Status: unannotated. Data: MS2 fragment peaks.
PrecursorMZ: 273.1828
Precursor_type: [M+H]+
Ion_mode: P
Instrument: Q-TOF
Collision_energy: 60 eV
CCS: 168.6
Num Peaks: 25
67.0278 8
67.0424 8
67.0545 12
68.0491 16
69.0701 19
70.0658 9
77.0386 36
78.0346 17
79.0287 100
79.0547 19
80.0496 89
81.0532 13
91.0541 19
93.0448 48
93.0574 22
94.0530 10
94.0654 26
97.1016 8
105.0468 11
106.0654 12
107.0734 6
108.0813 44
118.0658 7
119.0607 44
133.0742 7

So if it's [M+H]+, the molecule itself is 273.1828 - 1.0073 = 272.1755 Da.
Formula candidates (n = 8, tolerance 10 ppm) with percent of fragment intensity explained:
C11H21FN6O -2.1 ppm, 88%
C14H20N6 +2.1 ppm, 95%
C13H25ClN4 -4.6 ppm, 50%
The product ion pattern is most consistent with C14H20N6 (mass error +2.1 ppm, RDBE 8).
What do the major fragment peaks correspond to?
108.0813 C7H10N+, loss of C7H11N5
94.0654 C6H8N+, loss of C8H13N5
93.0574 C6H7N+, loss of C8H14N5
80.0496 C5H6N+, loss of C9H15N5
79.0547 C6H7+, loss of C8H14N6
77.0386 C6H5+, loss of C8H16N6
69.0701 C5H9+, loss of C9H12N6
So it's c1cc2nnnn2nc1N(CC1CCCCC1)C1CC1, which fits C14H20N6.
Other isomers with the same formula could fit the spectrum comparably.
